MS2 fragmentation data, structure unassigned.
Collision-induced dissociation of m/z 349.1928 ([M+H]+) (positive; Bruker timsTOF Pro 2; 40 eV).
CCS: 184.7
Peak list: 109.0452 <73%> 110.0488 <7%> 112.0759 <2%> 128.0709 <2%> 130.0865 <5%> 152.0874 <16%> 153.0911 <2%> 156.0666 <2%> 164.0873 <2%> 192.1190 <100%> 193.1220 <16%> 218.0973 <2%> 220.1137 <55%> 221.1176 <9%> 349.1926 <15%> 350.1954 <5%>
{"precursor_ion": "C19H26FN2O3+", "fragments": "220.1137 C13H15FNO+; 192.1190 C12H15FN+; 109.0452 C7H6F+", "formula": "C19H25FN2O3", "rdbe": "8", "groups": "carboxylic acid, amide, tertiary amine, benzene ring, piperidine, aryl fluoride", "smiles": "O=C(O)C1CCN(C(=O)C2CCCN(Cc3cccc(F)c3)C2)CC1", "name": "1-{1-[(3-fluorophenyl)methyl]piperidine-3-carbonyl}piperidine-4-carboxylic acid"}
